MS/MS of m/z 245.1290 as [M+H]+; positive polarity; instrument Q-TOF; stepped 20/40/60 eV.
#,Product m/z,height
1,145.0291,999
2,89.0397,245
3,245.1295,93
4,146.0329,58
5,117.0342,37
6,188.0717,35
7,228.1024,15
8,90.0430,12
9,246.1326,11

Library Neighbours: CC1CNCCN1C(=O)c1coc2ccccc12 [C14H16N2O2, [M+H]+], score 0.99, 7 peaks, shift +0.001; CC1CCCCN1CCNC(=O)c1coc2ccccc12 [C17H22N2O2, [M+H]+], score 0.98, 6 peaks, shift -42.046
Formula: C14H16N2O2
Precursor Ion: C14H17N2O2+
Fragments: 145.0291 C9H5O2+, 117.0342 C8H5O+, 89.0397 C7H5+
Smiles: c1ccc2c(C(=O)N3CCNC(C)C3)coc2c1
